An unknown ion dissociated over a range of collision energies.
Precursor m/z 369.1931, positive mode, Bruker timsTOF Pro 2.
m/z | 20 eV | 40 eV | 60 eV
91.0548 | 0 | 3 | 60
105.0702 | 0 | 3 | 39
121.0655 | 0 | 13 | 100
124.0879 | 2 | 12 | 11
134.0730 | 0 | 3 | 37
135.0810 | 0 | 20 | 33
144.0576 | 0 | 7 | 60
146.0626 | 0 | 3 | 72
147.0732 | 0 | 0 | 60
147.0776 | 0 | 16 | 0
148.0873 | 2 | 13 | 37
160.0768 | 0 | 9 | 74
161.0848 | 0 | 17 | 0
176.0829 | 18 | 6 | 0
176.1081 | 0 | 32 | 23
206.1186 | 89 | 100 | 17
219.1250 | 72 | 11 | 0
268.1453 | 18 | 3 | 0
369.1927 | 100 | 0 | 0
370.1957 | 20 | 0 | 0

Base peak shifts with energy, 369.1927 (C20H25N4O3+) first, then 121.0655 (C8H9O+) at the top of the ramp.
1. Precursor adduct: [M+H]+
2. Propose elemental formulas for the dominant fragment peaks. 219.1250 C11H15N4O+, 206.1186 C12H16NO2+, 176.1081 C11H14NO+, 176.0829 C9H10N3O+, 161.0848 C8H9N4+, 160.0768 C10H10NO+, 148.0873 C8H10N3+, 146.0626 C9H8NO+
3. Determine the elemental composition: C20H24N4O3
4. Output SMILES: COc1cccc(C2CN(Cc3cc(-c4cnn(C)c4C)no3)CCO2)c1
